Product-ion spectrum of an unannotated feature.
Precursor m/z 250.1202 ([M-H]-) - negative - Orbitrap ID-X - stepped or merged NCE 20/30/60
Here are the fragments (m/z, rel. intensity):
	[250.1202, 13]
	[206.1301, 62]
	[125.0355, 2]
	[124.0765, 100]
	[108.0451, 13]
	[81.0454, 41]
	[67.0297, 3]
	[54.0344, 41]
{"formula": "C12H17N3O3", "smiles": "CC1CCN(C(=O)c2c(C(=O)O)cnn2C)CC1"}
